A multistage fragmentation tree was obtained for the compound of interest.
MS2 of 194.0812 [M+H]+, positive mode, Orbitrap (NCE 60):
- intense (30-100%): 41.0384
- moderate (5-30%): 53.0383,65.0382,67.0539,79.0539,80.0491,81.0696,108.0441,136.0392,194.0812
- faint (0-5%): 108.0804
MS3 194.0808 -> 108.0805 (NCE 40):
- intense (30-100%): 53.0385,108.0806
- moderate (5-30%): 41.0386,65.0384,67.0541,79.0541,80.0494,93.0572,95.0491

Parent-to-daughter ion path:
C10H12NO3+ -(C3H2O3)-> C7H10N+
1. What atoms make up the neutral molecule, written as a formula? C10H11NO3
2. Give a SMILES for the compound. Cc1cc(=O)c(C(=O)O)cn1C1CC1
